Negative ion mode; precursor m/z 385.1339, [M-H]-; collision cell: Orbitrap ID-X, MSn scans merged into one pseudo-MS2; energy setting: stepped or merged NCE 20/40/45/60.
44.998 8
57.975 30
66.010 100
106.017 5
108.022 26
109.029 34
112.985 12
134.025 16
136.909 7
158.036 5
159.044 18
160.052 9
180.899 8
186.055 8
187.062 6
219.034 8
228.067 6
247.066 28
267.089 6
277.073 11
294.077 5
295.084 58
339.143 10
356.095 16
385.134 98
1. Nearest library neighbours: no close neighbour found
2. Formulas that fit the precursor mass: C19H22N4O3S (-0.2 ppm), C13H21F3N4O6 (-0.4 ppm), C20H28Cl2O3 (-1.0 ppm), C14H23ClN8OS (+2.0 ppm), C21H23ClF4 (-3.3 ppm); 58 CHNOPSFCl formulas within 5 ppm
3. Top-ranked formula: C19H22N4O3S
4. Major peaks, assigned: 295.084 C15H11N4O3-; 109.029 C6H5O2-; 66.010 C2N3-
5. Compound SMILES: CCOc1cc(C2C3=C(CCCC3=O)Nc3nc(SCC)nn32)ccc1O
6. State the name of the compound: 9-(3-ethoxy-4-hydroxyphenyl)-2-(ethylsulfanyl)-5,6,7,9-tetrahydro[1,2,4]triazolo[5,1-b]quinazolin-8(4H)-one
